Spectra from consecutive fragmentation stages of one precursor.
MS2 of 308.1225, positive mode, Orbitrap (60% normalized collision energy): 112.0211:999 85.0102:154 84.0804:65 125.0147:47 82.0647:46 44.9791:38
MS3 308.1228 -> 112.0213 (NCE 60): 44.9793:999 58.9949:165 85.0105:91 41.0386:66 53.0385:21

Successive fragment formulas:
C15H19FN3OS+ -(C10H13FN2O)-> C5H6NS+
{"adduct": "[M+H]+", "formula": "C15H18FN3OS", "smiles": "Cc1ncsc1CN1CCC(COc2ccc(F)cn2)C1"}
